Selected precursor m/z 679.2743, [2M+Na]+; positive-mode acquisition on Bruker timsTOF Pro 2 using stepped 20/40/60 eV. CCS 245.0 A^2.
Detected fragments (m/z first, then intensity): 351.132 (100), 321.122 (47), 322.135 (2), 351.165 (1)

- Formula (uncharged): C15H21FN2O5
- Which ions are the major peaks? 321.122 C14H19FN2NaO4+
- Structure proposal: COCCC(CO)NC(=O)NCc1cc(F)cc2c1OCOC2
